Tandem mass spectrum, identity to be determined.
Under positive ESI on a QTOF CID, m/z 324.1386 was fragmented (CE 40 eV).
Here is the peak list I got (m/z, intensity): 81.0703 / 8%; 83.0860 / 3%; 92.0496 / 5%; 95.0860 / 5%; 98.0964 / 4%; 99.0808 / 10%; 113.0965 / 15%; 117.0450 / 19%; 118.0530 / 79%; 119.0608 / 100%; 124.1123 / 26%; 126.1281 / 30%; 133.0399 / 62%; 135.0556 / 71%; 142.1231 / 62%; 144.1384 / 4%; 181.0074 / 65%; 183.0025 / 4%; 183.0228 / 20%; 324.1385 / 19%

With [M+H]+ as the ion type, we get M = 324.1386 - 1.0073 = 323.1313.
How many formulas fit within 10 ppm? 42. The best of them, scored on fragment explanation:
C13H15F2N7O +2.2 ppm, 88%
C15H21N3O3S +3.0 ppm, 99%
C9H22N7O2PS +6.2 ppm, 75%
C12H17N7O4 -8.9 ppm, 86%
Fragment-based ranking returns C15H21N3O3S; error = +3.0 ppm, RDBE = 7.
Main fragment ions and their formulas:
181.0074 C7H5N2O2S+, loss of C8H17NO
142.1231 C8H16NO+, loss of C7H6N2O2S
126.1281 C8H16N+, loss of C7H6N2O3S
124.1123 C8H14N+, loss of C7H8N2O3S
119.0608 C7H7N2+, loss of C8H15NO3S
118.0530 C7H6N2+, loss of C8H16NO3S
117.0450 C7H5N2+, loss of C8H17NO3S
Which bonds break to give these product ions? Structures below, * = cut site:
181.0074 *S(=O)(=O)c1c[nH]c2ncccc12
142.1231 *N1CCC(O)CC(C)(C)C1
126.1281 *C1CCN(*)CC(C)(C)C1
124.1123 *C1CCN(*)CC(C)(C)C1
Identified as CC1(C)CC(O)CCN(S(=O)(=O)c2c[nH]c3ncccc23)C1 (molecular formula C15H21N3O3S).
Record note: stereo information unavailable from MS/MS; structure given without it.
